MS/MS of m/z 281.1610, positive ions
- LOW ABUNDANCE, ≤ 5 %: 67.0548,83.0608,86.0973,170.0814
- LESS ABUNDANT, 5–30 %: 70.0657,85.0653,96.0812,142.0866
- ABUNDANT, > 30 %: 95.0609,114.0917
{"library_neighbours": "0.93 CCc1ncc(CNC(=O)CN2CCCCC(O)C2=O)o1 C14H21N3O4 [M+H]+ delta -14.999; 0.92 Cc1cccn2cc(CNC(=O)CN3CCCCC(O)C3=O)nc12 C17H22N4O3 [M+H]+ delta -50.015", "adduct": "[M+H]+", "formula": "C13H20N4O3", "fragments": "142.0866 C7H12NO2+, 114.0917 C6H12NO+, 95.0609 C5H7N2+", "groups": "amide, lactam, alcohol, pyrazole", "smiles": "Cn1nccc1CNC(=O)CN1CCCCC(O)C1=O", "instrument": "Bruker timsTOF Pro 2", "collision_energy": "40 eV", "ccs": "165.6"}
